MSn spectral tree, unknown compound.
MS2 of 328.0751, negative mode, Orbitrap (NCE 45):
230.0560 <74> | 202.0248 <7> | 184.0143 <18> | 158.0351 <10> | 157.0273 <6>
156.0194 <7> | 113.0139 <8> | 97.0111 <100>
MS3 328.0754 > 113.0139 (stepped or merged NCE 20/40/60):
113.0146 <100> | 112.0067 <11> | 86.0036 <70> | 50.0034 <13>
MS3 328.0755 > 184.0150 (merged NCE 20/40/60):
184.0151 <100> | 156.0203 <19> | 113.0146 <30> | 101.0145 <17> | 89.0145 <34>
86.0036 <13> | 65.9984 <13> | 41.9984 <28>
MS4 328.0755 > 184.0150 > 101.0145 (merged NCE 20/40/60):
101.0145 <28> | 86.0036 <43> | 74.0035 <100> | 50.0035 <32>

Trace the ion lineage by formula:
C16H14N3O3S- -(C9H13NO3S)-> C7HN2-
C16H14N3O3S- -(C7H12OS)-> C9H2N3O2-
Question: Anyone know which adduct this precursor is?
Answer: [M-H]-
Question: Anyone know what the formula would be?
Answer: C16H15N3O3S
Question: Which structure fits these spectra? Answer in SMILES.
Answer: CCOC(=O)c1cnn2ccc(NC(=O)c3cc(C)cs3)cc12
